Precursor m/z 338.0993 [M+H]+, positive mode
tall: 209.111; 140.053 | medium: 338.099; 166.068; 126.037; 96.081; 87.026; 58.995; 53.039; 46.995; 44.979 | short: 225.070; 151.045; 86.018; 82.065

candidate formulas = C9H18F3N3O5S (+0.3 ppm), C7H21ClFN7OS2 (-0.4 ppm), C15H19N3O2S2 (+0.5 ppm), C13H21FNO4PS (+2.2 ppm); 43 CHNOPSFCl formulas within 5 ppm
formula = C15H19N3O2S2
fragments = 209.111 C11H17N2S+, 140.053 C7H10NS+, 53.039 C4H5+
smiles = Cc1nc(C2CCCN(Cc3nc(C(=O)O)cs3)C2)sc1C
instrument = Orbitrap ID-X, MSn scans merged into one pseudo-MS2
collision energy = merged NCE 20/30/40/60
